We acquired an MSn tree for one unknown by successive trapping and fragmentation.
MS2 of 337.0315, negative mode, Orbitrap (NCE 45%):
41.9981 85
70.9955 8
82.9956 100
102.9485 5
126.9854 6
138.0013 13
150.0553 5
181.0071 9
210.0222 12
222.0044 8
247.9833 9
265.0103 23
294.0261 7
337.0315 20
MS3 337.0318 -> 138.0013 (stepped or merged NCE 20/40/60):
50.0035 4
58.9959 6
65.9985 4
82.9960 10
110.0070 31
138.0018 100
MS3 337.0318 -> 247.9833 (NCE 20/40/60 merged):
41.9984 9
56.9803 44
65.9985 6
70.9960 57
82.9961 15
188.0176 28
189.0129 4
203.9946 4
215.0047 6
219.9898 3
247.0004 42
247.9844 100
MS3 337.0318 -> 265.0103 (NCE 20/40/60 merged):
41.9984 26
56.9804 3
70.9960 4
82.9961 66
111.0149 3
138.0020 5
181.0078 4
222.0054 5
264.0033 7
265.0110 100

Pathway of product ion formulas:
C14H13N2O4S2- -(C8H9NO3S)-> C6H4NOS-
C14H13N2O4S2- -(C3H7NO2)-> C11H6NO2S2-
C14H13N2O4S2- -(C3H4O2)-> C11H9N2O2S2-
ADDUCT	[M-H]-
FORMULA	C14H14N2O4S2
SMILES	CCOC(=O)c1c(NC(=O)c2cccs2)sc(C(N)=O)c1C
